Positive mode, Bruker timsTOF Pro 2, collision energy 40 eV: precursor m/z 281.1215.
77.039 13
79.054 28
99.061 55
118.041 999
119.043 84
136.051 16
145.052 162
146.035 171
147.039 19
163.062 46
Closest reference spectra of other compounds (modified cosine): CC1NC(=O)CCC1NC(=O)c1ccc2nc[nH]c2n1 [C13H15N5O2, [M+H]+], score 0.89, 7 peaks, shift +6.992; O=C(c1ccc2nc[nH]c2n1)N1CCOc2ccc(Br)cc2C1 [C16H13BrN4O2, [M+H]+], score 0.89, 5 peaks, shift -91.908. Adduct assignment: [M+H]+. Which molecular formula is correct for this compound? C13H14F2N4O. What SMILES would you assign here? C(=O)(NC1CCC(F)(F)CC1)c1ccc2nc[nH]c2n1. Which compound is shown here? N-(4,4-difluorocyclohexyl)-3H-imidazo[4,5-b]pyridine-5-carboxamide.
